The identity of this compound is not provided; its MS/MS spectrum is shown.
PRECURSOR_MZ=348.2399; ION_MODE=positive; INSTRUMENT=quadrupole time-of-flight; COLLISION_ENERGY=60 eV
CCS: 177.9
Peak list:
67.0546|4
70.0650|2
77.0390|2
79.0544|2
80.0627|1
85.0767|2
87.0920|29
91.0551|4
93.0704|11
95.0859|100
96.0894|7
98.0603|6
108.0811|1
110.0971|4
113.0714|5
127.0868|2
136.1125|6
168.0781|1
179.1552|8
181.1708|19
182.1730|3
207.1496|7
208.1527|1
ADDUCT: [M+H]+
FORMULA: C18H29N5O2
SMILES: Cc1noc(CCCNC(=O)N2CCN(C3CC4CCC3C4)CC2)n1
